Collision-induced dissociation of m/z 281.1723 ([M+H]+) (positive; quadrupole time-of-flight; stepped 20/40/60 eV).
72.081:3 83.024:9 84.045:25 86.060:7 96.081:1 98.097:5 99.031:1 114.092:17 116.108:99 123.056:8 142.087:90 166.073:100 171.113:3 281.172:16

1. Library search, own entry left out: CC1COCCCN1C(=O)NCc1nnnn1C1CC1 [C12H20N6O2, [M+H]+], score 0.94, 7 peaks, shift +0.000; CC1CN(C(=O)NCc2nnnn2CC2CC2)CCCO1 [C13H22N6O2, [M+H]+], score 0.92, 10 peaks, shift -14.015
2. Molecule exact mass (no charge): 280.1648
3. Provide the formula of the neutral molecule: C12H20N6O2
4. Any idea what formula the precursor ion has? C12H21N6O2+
5. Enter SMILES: CC1CN(C(=O)NCc2nnnn2C2CC2)CCCO1
6. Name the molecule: N-[(1-cyclopropyl-1H-1,2,3,4-tetrazol-5-yl)methyl]-2-methyl-1,4-oxazepane-4-carboxamide
